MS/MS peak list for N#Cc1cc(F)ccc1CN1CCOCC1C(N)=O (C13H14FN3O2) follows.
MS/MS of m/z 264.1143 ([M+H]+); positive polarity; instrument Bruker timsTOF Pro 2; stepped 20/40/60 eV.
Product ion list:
30-100%: 134.040 [C8H5FN+], 219.093 [C12H12FN2O+]
5-30%: 107.029 [C7H4F+]
0-5%: 85.052 [C4H7NO+], 191.061 [C10H8FN2O+], 264.115 [C13H15FN3O2+]
CCS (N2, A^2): 155.5
